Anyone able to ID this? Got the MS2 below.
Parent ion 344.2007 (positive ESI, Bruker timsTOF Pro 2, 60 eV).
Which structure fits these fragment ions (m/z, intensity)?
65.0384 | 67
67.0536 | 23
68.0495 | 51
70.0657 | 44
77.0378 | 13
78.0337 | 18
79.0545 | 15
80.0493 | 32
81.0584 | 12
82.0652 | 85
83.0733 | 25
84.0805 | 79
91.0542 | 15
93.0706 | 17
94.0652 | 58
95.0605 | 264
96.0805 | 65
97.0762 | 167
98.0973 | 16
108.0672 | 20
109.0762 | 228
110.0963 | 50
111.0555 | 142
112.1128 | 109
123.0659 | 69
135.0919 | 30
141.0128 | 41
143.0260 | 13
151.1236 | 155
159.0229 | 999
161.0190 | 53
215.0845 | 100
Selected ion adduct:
[M+H]+
Give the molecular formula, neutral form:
C16H29N3O3S
SMILES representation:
Cc1nn(CC(C)C)c(C)c1S(=O)(=O)N1CCCC(C(C)O)C1
Name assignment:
1-(1-{[3,5-dimethyl-1-(2-methylpropyl)-1H-pyrazol-4-yl]sulfonyl}piperidin-3-yl)ethan-1-ol
